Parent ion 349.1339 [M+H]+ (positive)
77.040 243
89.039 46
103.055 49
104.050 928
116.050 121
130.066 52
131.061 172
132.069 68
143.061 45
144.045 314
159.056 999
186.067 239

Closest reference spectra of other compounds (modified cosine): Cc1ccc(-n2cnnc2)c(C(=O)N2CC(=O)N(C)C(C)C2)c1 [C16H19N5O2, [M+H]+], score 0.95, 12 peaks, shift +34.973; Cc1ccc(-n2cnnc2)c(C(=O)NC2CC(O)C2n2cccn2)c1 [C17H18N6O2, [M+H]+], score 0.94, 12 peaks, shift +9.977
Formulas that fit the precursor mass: C18H21ClF4 (-0.5 ppm), C13H18F6N2O2 (-1.8 ppm), C12H19F2N6O2P (-2.6 ppm), C16H20N4O3S (+2.9 ppm), C21H20N2OS (-8.6 ppm); 87 CHNOPSFCl formulas within 10 ppm
Predicted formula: C16H20N4O3S
Can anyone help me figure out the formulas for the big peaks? 186.067 C10H8N3O+, 144.045 C9H6NO+, 116.050 C8H6N+, 104.050 C7H6N+, 77.040 C6H5+
What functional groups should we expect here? amide; sulfone; benzene ring
Best-matching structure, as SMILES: Cc1ccc(-n2cnnc2)c(C(=O)N2CC(C)S(=O)(=O)C(C)C2)c1
Instrument: Bruker timsTOF Pro 2
CE: 60 eV
CCS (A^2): 175.8
